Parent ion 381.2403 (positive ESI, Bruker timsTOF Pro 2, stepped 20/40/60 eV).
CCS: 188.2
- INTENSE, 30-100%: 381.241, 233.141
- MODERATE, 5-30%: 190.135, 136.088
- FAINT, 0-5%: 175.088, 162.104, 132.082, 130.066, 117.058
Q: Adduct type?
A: [M+H]+
Q: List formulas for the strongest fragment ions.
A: 233.141 C12H17N4O+; 190.135 C11H16N3+; 136.088 C7H10N3+
Q: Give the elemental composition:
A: C21H28N6O
Q: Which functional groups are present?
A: aniline nitrogen; urea; pyridine; piperidine; pyrrolidine; pyrimidine
Q: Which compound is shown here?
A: N-[1-(2,6-dimethylpyrimidin-4-yl)piperidin-4-yl]-2-(pyridin-4-yl)pyrrolidine-1-carboxamide
Q: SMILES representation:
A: Cc1cc(N2CCC(NC(=O)N3CCCC3c3ccncc3)CC2)nc(C)n1
